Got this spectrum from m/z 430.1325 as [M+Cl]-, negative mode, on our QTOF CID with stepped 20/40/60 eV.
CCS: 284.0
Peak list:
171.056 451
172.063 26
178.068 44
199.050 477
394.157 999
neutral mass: 395.1645
precursor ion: C22H22ClFN3O3-
fragments: 394.157 C22H21FN3O3-, 199.050 C11H7N2O2-, 178.068 C10H9FNO-, 171.056 C10H7N2O-
neutral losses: ClH (hydrogen chloride) to 394.157
formula: C22H22FN3O3
rdbe: 13
groups: amide; methoxy; benzene ring; pyrrolidine; pyrimidine; aryl fluoride
smiles: COc1ccc(C2CCCN2C(=O)CCc2nc3ccccc3c(=O)[nH]2)cc1F
